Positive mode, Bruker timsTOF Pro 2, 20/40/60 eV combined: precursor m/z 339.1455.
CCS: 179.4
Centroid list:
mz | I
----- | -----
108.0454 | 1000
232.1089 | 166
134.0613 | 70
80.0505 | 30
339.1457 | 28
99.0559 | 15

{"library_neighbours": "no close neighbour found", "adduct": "[M+H]+", "formula": "C18H18N4O3", "precursor_ion": "C18H19N4O3+", "fragments": "232.1089 C12H14N3O2+, 134.0613 C8H8NO+, 108.0454 C6H6NO+, 80.0505 C5H6N+", "groups": "amide, lactam, benzene ring, piperazine", "smiles": "Cc1[nH]ccc1C(=O)N1CCNC(=O)C1Cc1nc2ccccc2o1"}
